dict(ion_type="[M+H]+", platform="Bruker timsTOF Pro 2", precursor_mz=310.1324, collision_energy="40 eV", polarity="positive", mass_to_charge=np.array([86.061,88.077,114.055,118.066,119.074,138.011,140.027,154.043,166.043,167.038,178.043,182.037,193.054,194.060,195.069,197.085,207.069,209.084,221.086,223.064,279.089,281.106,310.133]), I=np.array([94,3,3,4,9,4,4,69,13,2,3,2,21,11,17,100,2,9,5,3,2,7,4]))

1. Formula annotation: C15H20ClN3O2
2. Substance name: 2-[4-(2-chlorophenyl)piperazine-1-carbonyl]morpholine
3. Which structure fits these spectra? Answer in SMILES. O=C(C1CNCCO1)N1CCN(c2ccccc2Cl)CC1
